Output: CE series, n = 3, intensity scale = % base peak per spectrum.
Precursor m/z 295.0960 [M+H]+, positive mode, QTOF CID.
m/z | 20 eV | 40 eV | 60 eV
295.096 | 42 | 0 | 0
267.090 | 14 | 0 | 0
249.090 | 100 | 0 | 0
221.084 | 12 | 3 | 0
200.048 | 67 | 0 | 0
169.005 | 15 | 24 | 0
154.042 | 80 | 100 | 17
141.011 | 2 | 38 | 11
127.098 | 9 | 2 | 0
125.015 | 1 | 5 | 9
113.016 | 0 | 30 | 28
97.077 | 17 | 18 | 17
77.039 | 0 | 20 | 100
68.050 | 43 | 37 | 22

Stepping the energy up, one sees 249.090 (C12H14ClN4+) lose its lead to 77.039 (C6H5+).
Fragments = 249.090 C12H14ClN4+; 200.048 C9H11ClNO2+; 169.005 C8H6ClO2+; 154.042 C8H9ClN+; 141.011 C7H6ClO+; 113.016 C6H6Cl+; 77.039 C6H5+; 68.050 C4H6N+
Formula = C13H15ClN4O2
Smiles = CN(Cc1cn(C)nn1)C(C(=O)O)c1cccc(Cl)c1
